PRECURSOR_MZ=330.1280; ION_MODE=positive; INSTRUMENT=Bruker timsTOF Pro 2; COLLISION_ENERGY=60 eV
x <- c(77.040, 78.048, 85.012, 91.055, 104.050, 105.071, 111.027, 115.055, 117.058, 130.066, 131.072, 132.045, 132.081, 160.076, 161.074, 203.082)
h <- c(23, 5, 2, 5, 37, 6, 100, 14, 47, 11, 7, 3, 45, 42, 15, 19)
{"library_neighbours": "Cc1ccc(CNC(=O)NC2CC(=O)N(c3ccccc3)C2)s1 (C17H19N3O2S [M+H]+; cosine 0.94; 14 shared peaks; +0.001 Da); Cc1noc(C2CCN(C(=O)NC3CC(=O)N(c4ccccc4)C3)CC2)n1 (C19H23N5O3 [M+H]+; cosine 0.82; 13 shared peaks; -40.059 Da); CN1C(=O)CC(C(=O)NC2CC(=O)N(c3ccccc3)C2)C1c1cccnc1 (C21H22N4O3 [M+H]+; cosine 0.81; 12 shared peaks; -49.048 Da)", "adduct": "[M+H]+", "candidate_formulas": "C16H24ClNO2S (-2.7 ppm), C17H19N3O2S (+2.8 ppm), C13H23Cl2F2N3 (-9.1 ppm); 53 CHNOPSFCl formulas within 10 ppm", "formula": "C17H19N3O2S", "fragments": "203.082 C11H11N2O2+; 160.076 C10H10NO+; 132.081 C9H10N+; 117.058 C8H7N+; 115.055 C9H7+; 111.027 C6H7S+; 104.050 C7H6N+; 77.040 C6H5+", "diagnostic_ions": "77.040 = phenyl", "smiles": "Cc1ccsc1CNC(=O)NC1CC(=O)N(c2ccccc2)C1"}
